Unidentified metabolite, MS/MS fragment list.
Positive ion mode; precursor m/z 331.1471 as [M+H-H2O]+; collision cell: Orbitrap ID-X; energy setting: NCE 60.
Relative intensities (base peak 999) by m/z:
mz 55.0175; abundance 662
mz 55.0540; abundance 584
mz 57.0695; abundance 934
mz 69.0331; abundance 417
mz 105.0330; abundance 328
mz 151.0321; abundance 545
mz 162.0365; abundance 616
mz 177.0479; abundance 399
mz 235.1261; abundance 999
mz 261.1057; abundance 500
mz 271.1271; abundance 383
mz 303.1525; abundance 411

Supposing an [M+H-H2O]+ ion, M works out to 331.1471 + 17.0033 = 348.1504 Da.
Against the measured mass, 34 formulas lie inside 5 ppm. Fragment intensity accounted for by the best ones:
C18H24N2O3S -1.1 ppm, 100%
C12H25N6O2PS +1.9 ppm, 100%
C11H21FN8O2S +3.4 ppm, 94%
C15H25FN2O4S -4.4 ppm, 93%
Tied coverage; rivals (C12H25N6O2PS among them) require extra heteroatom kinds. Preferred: C18H24N2O3S, -1.1 ppm, RDBE 8.
Fragment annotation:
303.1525 C17H23N2OS+, loss of carbon monoxide (CO)
261.1057 C14H17N2OS+, loss of C4H6O
235.1261 C13H19N2S+, loss of C5H4O2
162.0365 C9H8NS+, loss of C9H15NO2
151.0321 C7H7N2S+, loss of C11H16O2
69.0331 C4H5O+, loss of C14H18N2OS
57.0695 C4H9+, loss of C14H14N2O2S; butyl cation
55.0540 C4H7+, loss of C14H16N2O2S
55.0175 C3H3O+, loss of C15H20N2OS
Substructures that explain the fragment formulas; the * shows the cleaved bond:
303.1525 *CCCC(=O)Nc1sc2c(c1C#N)CCC(C(C)(C)C)C2
261.1057 *C(=O)Nc1sc2c(c1C#N)CCC(C(C)(C)C)C2
235.1261 *Nc1sc2c(c1C#N)CCC(C(C)(C)C)C2
162.0365 *c1sc2c(c1C#N)CCC(*)C2
Compound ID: 5-[(6-tert-butyl-3-cyano-4,5,6,7-tetrahydro-1-benzothiophen-2-yl)amino]-5-oxopentanoic acid; molecular formula C18H24N2O3S; SMILES CC(C)(C)C1CCc2c(sc(NC(=O)CCCC(=O)O)c2C#N)C1
Alternative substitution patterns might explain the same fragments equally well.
